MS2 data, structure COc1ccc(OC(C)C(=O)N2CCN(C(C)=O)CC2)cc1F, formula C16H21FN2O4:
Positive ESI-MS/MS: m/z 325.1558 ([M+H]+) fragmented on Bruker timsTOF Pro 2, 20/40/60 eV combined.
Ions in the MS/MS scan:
68.051	18
87.092	42
109.046	10
113.072	12
127.087	13
128.095	18
129.103	89
141.073	14
141.103	30
149.061	10
155.119	18
169.067	84
183.114	26
184.121	64
283.146	57
325.156	100
